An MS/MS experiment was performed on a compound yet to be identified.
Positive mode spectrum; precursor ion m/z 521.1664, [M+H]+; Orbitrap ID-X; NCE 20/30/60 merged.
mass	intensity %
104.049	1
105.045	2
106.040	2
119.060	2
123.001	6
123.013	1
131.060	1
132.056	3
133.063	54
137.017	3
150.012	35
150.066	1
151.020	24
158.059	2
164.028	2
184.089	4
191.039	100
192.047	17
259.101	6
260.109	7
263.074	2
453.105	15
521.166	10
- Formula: C27H28N4O3S2
- Give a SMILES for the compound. Cc1cc(OCc2nnc(SC3CCCC3)n2-c2cccnc2)ccc1-c1ccc(S(C)(=O)=O)cc1
